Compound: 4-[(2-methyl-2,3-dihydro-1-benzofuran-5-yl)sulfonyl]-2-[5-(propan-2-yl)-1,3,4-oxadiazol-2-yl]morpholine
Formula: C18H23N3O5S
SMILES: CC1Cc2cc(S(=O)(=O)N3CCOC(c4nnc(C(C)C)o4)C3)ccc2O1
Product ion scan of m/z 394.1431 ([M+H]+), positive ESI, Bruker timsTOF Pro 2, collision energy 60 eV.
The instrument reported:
```
[149.0606 0.419]
[133.0658 1.000] "C9H9O+"
[107.0500 0.067] "C7H7O+"
[105.0709 0.355] "C8H9+"
[103.0551 0.341] "C8H7+"
[79.0547 0.480] "C6H7+"
[77.0391 0.311] "C6H5+"
```
Collision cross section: 194.2
